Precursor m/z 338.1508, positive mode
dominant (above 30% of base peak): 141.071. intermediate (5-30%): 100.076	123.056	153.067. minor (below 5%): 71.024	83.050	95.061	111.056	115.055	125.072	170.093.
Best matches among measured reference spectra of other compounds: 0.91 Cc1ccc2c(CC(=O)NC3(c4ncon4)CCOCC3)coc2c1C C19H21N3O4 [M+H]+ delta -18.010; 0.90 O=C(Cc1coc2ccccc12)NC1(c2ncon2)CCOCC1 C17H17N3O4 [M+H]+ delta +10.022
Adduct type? [M+H]+
Suggest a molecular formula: C19H19N3O3
Give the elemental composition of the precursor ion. C19H20N3O3+
What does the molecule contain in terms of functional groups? amide; benzene ring
Suggested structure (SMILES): O=C(Cc1cccc2ccccc12)NC1(c2ncon2)CCOCC1
MS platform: Bruker timsTOF Pro 2
Collision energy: 40 eV
CCS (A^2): 171.4
